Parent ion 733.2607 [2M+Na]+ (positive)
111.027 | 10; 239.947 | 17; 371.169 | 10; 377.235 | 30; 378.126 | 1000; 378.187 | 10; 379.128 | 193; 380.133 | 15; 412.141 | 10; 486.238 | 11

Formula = C19H21N3O2S
Groups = amide, benzene ring, thiophene
Smiles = CC(c1cccs1)N(C)C(=O)c1nn(C(C)C)c(=O)c2ccccc12
Instrument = Bruker timsTOF Pro 2
Collision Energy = 60 eV
Ccs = 259.9
